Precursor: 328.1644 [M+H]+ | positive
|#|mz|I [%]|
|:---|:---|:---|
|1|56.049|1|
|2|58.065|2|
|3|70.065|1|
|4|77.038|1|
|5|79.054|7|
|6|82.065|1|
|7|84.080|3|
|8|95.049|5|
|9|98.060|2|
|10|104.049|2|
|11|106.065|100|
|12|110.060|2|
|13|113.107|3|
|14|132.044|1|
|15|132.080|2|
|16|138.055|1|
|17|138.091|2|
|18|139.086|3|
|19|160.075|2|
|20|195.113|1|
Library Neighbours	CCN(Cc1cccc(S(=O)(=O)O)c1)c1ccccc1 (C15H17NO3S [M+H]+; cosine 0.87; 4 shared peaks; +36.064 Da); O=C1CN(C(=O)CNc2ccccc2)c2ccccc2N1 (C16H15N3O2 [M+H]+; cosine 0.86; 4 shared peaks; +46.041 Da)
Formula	C18H21N3O3
Fragments	113.107 C6H13N2+; 106.065 C7H8N+; 95.049 C6H7O+; 84.080 C5H10N+; 79.054 C6H7+
Smiles	O=C(C1CC(=O)N(c2ccccc2)C1)N1CCN(C2CC2)C(=O)C1
Name	1-cyclopropyl-4-(5-oxo-1-phenylpyrrolidine-3-carbonyl)piperazin-2-one
Instrument	Orbitrap ID-X
Collision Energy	60% (normalized)
